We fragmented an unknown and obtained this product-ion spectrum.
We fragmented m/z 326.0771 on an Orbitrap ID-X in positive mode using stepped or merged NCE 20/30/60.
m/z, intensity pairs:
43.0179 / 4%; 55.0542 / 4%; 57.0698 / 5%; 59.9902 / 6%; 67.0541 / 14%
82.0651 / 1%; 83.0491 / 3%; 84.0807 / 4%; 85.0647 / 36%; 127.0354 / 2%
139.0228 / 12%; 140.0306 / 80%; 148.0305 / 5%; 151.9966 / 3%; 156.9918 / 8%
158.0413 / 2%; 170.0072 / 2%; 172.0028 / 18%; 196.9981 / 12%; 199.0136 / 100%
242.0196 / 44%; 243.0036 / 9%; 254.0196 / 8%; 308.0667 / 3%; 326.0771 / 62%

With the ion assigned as [M+H]+, the free molecule has mass 326.0771 - 1.0073 = 325.0698.
Considering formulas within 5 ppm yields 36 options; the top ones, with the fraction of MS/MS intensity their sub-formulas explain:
C16H11N3O5 -0.1 ppm, 93%
C6H15ClF3N7OS -0.4 ppm, 95%
C14H13F2N3O2S +0.5 ppm, 100%
C13H15ClF3NO3 +1.7 ppm, 89%
C9H14ClF2N7S +3.2 ppm, 81%
The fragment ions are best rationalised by C14H13F2N3O2S (delta +0.5 ppm, RDBE 9).
With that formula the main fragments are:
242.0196 C9H6F2N3OS+, loss of C5H8O
199.0136 C8H5F2N2S+, loss of C6H9NO2
196.9981 C8H3F2N2S+, loss of C6H11NO2
85.0647 C5H9O+, loss of C9H5F2N3OS
67.0541 C5H7+, loss of C9H7F2N3O2S
Observed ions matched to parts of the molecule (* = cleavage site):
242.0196 *NC(=O)c1nnc(-c2c(F)cccc2F)s1
199.0136 *c1nnc(-c2c(F)cccc2F)s1
196.9981 *c1nnc(-c2c(F)cccc2F)s1
85.0647 *CC1CCCO1
The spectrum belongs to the C14H13F2N3O2S compound s1c(C(=O)NCC2CCCO2)nnc1-c1c(F)cccc1F.
